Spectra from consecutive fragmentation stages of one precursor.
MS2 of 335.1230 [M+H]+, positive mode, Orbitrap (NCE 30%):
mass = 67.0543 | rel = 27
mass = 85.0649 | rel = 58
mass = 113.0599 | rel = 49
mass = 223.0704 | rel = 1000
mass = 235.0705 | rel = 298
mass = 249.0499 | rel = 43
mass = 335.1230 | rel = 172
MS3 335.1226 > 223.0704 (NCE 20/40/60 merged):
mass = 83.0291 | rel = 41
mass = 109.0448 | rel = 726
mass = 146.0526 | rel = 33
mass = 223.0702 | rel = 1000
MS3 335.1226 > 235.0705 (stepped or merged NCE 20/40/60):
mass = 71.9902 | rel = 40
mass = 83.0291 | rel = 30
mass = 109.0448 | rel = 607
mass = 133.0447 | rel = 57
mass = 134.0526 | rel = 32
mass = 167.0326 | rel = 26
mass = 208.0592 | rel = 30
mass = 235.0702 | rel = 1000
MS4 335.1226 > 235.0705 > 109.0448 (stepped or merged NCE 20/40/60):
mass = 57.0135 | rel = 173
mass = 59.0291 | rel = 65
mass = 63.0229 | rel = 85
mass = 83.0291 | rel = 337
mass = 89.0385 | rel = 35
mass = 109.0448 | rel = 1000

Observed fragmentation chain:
C17H20FN2O2S+ -(C6H8O2)-> C11H12FN2S+
C17H20FN2O2S+ -(C5H8O2)-> C12H12FN2S+ -(C5H6N2S)-> C7H6F+
Formula	C17H19FN2O2S
Smiles	Cc1nc(NC(=O)C2CCCOC2)sc1Cc1ccc(F)cc1
